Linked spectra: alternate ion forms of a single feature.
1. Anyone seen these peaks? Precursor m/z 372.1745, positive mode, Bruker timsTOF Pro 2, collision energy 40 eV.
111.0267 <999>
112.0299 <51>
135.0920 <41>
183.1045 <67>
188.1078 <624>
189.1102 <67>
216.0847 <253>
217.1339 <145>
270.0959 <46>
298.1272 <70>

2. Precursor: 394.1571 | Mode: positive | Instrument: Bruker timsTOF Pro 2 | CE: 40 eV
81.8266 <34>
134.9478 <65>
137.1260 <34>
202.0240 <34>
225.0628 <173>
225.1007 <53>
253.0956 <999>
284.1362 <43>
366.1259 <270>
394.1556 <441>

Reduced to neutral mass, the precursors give 371.1672 from 372.1745 as [M+H]+; 371.1679 from 394.1571 as [M+Na]+.
Question: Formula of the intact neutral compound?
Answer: C20H25N3O2S
Question: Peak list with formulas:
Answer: from the [M+Na]+ precursor, 284.1362 C14H19N3NaO2+, 253.0956 C13H14N2NaO2+, 225.1007 C12H14N2NaO+, 225.0628 C11H10N2NaO2+
Question: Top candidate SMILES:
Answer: Cc1ccsc1CN(C)C(=O)NCc1cccc(NC(=O)C2CCC2)c1
